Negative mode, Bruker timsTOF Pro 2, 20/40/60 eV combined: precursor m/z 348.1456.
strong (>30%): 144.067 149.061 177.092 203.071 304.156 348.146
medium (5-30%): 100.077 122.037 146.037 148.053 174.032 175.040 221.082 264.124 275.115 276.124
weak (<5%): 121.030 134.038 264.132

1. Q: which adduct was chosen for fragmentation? [M-H]-
2. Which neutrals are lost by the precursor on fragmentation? CO2 (carbon dioxide) to 304.156
3. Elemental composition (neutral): C18H23NO6
4. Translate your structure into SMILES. CCOc1cccc2c1OCC(C(=O)N1CCOC(CC(=O)O)C1)C2
